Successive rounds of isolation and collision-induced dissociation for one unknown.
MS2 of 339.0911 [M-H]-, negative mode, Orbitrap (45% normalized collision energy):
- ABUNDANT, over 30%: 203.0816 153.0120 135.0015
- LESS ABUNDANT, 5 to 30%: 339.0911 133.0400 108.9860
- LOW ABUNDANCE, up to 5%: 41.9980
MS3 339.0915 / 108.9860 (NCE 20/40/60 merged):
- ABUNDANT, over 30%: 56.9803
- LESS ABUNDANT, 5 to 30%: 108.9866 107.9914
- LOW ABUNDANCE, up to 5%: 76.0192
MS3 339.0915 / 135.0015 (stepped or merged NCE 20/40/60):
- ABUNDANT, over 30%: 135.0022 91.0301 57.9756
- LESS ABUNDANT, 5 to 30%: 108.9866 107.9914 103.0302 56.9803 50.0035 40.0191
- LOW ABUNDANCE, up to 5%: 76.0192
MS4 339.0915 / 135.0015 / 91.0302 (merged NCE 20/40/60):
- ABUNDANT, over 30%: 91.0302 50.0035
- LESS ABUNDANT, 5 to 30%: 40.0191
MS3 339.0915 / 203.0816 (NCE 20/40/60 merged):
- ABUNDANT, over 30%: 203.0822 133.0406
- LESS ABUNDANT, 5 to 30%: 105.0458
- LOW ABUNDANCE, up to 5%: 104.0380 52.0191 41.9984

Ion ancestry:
C17H15N4O2S-, minus C11H12N2O2 gives C6H3N2S-, minus CS gives C5H3N2-
C17H15N4O2S-, minus C6H4N2S gives C11H11N2O2-
Question: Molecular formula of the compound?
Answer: C17H16N4O2S
Question: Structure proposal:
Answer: CCCC(=O)Nc1ccc(NC(=O)c2ccc3nsnc3c2)cc1
